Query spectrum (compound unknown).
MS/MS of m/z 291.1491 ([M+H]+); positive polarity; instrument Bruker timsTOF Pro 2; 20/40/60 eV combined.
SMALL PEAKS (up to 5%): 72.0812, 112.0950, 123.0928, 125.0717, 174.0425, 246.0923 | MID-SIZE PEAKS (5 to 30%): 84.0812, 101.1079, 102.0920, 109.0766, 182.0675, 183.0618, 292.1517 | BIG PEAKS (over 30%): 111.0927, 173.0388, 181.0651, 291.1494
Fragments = 246.0923 C9H16N3O3S+, 181.0651 C5H13N2O3S+, 173.0388 C6H9N2O2S+, 111.0927 C6H11N2+, 109.0766 C6H9N2+, 102.0920 C5H12NO+, 101.1079 C5H13N2+, 84.0812 C5H10N+
Formula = C11H22N4O3S
Groups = alcohol; tertiary amine; sulfonamide; pyrazole
Smiles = CN(C)CC(CO)NS(=O)(=O)c1c(C)nn(C)c1C
